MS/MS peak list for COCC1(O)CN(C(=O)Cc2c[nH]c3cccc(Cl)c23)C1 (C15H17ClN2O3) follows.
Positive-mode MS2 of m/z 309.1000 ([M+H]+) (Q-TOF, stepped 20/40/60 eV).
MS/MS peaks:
++, 5-30%: 128.050 [C9H6N+] / 129.057 [C9H7N+] / 71.049 [C4H7O+] / 100.076 [C5H10NO+]
+++, above 30% of base peak: 164.027 [C9H7ClN+] / 118.087 [C5H12NO2+] / 309.101 [C15H18ClN2O3+]
CCS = 167.2
